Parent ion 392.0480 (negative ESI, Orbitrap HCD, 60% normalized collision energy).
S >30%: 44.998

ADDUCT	[M+HCOO]-
FORMULA	C13H14BrN7
PRECURSOR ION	C14H15BrN7O2-
RDBE	10
SMILES	Cc1cc(N2CC(Cn3cc(Br)cn3)C2)n2ncnc2n1
